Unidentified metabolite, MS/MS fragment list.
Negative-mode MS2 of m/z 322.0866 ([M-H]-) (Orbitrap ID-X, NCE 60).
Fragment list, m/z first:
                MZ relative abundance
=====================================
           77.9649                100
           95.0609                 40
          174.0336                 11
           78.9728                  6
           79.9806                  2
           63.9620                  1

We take [M-H]-, so the intact neutral weighs 322.0866 + 1.0073 = 323.0939 Da.
The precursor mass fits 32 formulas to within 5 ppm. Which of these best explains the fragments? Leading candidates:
C14H17N3O4S -0.3 ppm, 100%
C9H18ClN7O2S +2.3 ppm, 100%
C9H17F4N3O3S +3.7 ppm, 100%
C11H18FN3O5S -3.8 ppm, 100%
Equal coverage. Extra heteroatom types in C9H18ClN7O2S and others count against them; C14H17N3O4S stands (-0.3 ppm, RDBE 8).
Can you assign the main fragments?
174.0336 C5H8N3O2S-, loss of C9H8O2
95.0609 C5H7N2-, loss of C9H9NO4S
78.9728 HNO2S-, loss of C14H15N2O2
77.9649 NO2S-, loss of C14H16N2O2
Putative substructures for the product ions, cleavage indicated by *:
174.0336 *NS(=O)(=O)c1cnn(C)c1C
95.0609 *c1cnn(C)c1C
78.9728 *NS(*)(=O)=O
77.9649 *NS(*)(=O)=O
So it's Cc1c(S(=O)(=O)NCC(C(=O)O)c2ccccc2)cnn1C, which fits C14H17N3O4S.
